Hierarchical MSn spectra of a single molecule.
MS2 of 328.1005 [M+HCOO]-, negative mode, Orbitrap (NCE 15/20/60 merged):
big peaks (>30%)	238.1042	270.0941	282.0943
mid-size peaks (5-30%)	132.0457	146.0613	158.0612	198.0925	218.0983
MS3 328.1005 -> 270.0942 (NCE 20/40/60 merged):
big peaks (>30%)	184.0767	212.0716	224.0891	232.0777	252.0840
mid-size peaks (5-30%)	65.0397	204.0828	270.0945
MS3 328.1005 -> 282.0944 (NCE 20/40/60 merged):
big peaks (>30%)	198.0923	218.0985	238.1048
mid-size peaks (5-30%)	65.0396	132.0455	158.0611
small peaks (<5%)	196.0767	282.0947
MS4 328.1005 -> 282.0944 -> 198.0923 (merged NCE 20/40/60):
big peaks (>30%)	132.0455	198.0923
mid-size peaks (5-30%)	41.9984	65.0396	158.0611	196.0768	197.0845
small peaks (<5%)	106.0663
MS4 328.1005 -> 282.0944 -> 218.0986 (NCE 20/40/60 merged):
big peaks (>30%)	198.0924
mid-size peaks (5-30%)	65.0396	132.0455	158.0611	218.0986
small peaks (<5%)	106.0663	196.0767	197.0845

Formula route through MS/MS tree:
C15H16F2NO5- -(C2H2O2)-> C13H14F2NO3-
C15H16F2NO5- -(CH2O2)-> C14H14F2NO3- -(CH2F2O2)-> C13H12NO-
C15H16F2NO5- -(CH2O2)-> C14H14F2NO3- -(CHFO2)-> C13H13FNO-
formula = C14H15F2NO3
smiles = CC(F)(F)C1(C(=O)Nc2cccc(CC(=O)O)c2)CC1
